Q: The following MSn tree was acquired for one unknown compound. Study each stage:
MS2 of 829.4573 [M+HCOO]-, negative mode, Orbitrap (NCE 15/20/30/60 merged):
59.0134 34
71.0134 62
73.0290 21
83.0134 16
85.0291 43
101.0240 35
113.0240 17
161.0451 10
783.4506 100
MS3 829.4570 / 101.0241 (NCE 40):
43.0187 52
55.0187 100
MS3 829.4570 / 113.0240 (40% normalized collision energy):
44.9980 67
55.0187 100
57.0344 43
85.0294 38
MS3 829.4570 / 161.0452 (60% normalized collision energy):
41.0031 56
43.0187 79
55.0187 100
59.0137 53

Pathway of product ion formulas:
C42H69O16-, minus C38H64O13 gives C4H5O3-
C42H69O16-, minus C37H64O13 gives C5H5O3-
C42H69O16-, minus C36H60O11 gives C6H9O5-
1. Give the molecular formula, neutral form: C41H68O14
2. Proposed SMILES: CC(C)(O)C1CCC(C)(C2C(O)CC3(C)C4CC(O)C5C(C)(C)C(OC6OCC(O)C(O)C6OC6OC(CO)C(O)C(O)C6O)CCC56CC46CCC23C)O1
3. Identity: Astragaloside III
4. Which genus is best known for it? Astragalus
